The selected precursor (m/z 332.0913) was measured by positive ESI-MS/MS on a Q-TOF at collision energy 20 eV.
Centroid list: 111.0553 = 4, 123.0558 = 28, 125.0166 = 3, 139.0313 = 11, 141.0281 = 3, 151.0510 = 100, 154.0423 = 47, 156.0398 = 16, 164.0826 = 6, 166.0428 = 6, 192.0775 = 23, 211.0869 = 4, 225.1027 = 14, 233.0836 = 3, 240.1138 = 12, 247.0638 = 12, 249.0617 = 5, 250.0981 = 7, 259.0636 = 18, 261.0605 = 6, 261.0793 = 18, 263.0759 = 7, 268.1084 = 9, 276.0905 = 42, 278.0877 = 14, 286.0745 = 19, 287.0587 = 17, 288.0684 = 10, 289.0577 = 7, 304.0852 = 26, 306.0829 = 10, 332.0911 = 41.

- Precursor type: [M+H]+
- Monoisotopic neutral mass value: 331.0836
- Ion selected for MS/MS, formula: C15H15ClN5O2+
- What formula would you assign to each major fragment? 166.0428 C9H9ClN+, 154.0423 C8H9ClN+, 139.0313 C8H8Cl+
- Calculated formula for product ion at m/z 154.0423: C8H9ClN+
- The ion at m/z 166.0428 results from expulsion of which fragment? C6H6N4O2
- Can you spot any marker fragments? 125.0166 = chlorobenzyl
- Identify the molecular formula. C15H14ClN5O2
- Determine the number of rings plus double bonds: 11
- Groups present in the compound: amide, benzene ring, aryl chloride
- Molecular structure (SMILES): Cc1cn2nnc(C(=O)NCCc3ccccc3Cl)c2c(=O)[nH]1
